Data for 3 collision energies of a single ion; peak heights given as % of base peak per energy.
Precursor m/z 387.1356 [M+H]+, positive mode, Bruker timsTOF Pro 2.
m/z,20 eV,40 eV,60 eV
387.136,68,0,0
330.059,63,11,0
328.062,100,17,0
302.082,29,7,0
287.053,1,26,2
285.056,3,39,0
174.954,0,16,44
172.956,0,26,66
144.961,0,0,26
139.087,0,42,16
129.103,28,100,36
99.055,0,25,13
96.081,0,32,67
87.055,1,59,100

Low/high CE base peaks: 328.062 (C14H16Cl2N3O2+) / 87.055 (C3H7N2O+).
Q: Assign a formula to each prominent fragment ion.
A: 328.062 C14H16Cl2N3O2+, 302.082 C13H18Cl2N3O+, 285.056 C13H15Cl2N2O+, 172.956 C7H3Cl2O+, 144.961 C6H3Cl2+, 139.087 C7H11N2O+, 129.103 C6H13N2O+, 99.055 C4H7N2O+
Q: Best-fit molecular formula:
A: C17H24Cl2N4O2
Q: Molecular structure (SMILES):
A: CC(C)NC(=O)NCCN1CCC(NC(=O)c2cc(Cl)cc(Cl)c2)C1
